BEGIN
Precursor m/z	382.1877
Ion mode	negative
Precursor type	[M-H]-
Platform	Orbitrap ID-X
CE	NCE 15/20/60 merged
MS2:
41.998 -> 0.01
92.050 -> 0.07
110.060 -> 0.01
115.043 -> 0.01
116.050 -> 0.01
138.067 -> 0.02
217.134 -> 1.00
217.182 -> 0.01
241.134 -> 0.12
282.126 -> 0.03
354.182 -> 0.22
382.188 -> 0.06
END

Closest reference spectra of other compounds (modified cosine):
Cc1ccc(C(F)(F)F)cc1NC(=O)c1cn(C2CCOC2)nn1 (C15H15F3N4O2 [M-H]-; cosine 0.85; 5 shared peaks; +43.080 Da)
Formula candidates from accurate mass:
C20H25N5O3 (-2.0 ppm), C11H27FN9O3P (-2.3 ppm), C14H31Cl2N7O (-4.5 ppm), C17H26FN5O4 (-5.0 ppm); 28 CHNOPSFCl formulas within 5 ppm
Proposed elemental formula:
C20H25N5O3
What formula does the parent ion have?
C20H24N5O3-
Note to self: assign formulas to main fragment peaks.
217.134 C13H17N2O-, 92.050 C6H6N-
Inferred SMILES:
O=C(Nc1ccc(C(=O)N2CCCCCC2)cc1)c1cn(C2CCOC2)nn1
